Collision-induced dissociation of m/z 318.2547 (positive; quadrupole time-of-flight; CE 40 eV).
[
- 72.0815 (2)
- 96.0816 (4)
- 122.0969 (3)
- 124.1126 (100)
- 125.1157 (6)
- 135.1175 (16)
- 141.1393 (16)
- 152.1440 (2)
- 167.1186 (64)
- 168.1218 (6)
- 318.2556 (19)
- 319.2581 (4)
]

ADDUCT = [M+H]+
NEUTRAL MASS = 317.2467
FORMULA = C19H31N3O
PRECURSOR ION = C19H32N3O+
SMILES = O=C(NC1CCN(C2CC2)CC1)NC1C2CC3CC(C2)CC1C3
NAME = 1-(adamantan-2-yl)-3-(1-cyclopropylpiperidin-4-yl)urea
